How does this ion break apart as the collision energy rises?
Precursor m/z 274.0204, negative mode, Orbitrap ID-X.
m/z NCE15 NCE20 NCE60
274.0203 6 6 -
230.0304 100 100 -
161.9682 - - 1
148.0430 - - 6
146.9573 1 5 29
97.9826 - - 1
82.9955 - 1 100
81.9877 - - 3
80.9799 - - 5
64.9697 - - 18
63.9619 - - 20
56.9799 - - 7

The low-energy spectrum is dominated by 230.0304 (C9H12NO2S2-), the high-energy spectrum by 82.9955 (C4H3S-).
1. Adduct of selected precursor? [M-H]-
2. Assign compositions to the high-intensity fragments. 230.0304 C9H12NO2S2-; 146.9573 C4H3O2S2-; 82.9955 C4H3S-; 64.9697 HO2S-; 63.9619 O2S-
3. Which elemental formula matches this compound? C10H13NO4S2
4. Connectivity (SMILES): O=C(O)c1cc(S(=O)(=O)N2CCCCC2)cs1
